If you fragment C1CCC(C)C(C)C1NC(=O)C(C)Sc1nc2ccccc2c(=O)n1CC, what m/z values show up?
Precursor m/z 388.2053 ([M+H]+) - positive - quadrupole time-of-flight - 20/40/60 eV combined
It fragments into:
(261.070,100)
(146.061,44)
(233.039,10)
(205.044,10) [C10H9N2OS+]
(388.206,7) [C21H30N3O2S+]
(174.056,7)
(263.067,6)
(154.160,5) [C10H20N+]
(69.070,3) [C5H9+]
(233.075,3) [C12H13N2OS+]
(111.117,3) [C8H15+]
Ion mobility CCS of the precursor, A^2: 199.3
